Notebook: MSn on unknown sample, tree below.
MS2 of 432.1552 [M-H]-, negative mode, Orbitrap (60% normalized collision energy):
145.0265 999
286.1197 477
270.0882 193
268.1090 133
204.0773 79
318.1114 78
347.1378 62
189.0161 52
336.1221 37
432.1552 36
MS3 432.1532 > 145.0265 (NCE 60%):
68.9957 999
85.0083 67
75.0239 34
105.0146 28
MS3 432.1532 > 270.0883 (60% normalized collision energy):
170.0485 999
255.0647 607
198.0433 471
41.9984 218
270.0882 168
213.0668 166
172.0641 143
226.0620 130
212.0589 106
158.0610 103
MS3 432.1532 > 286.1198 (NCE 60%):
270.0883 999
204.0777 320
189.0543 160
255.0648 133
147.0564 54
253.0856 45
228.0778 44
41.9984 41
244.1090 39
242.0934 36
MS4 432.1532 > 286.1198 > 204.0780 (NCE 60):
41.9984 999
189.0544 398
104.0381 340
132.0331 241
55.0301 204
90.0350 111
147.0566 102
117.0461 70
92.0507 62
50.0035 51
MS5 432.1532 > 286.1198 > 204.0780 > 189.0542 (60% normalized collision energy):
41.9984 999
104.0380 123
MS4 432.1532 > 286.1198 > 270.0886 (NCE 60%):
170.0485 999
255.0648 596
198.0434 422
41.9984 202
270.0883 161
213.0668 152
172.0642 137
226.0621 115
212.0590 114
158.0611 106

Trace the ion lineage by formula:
C22H21F3N3O3- -(C15H17N3O3)-> C7H4F3-
C22H21F3N3O3- -(C8H9F3)-> C14H12N3O3-
C22H21F3N3O3- -(C7H5F3)-> C15H16N3O3- -(C5H6O)-> C10H10N3O2- -(CH3)-> C9H7N3O2-
C22H21F3N3O3- -(C7H5F3)-> C15H16N3O3- -(CH4)-> C14H12N3O3-
Q: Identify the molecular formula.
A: C22H22F3N3O3
Q: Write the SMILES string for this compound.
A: Cn1c2c(c(=O)n(C)c1=O)C(c1ccc(C(F)(F)F)cc1)C1=C(CC(C)(C)CC1=O)N2
